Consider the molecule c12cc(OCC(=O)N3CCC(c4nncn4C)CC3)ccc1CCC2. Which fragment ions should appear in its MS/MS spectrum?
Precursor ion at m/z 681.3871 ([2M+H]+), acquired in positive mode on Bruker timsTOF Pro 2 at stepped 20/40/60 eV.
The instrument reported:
110.0723:3 167.1306:3 207.1237:9 323.1891:4 341.1978:100
Collision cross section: 257.2
